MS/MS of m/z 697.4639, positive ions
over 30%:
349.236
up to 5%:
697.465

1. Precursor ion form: [2M+H]+
2. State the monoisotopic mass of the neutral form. 348.2274
3. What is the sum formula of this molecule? C17H28N6O2
4. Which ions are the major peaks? 349.236 C17H29N6O2+
5. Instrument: Bruker timsTOF Pro 2
6. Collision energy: 20 eV
7. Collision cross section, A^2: 257.6
